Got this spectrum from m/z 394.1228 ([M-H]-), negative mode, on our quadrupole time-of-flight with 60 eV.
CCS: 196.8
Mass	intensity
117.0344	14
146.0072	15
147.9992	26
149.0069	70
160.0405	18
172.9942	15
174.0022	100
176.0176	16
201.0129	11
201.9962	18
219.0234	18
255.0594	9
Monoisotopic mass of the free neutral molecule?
395.1304
Give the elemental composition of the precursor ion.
C21H20N3O3S-
Determine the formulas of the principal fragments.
219.0234 C10H7N2O2S-, 201.9962 C10H4NO2S-, 176.0176 C9H6NOS-, 174.0022 C9H4NOS-, 172.9942 C9H3NOS-
Fragment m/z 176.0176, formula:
C9H6NOS-
Which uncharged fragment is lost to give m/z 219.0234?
C11H13NO
Molecular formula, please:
C21H21N3O3S
How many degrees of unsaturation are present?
13
Substructures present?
amide, phenol, benzene ring, thiazole
Top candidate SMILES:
CCC(C)(NC(=O)c1ccccc1)c1nc(-c2ccc(O)c(C(N)=O)c2)cs1
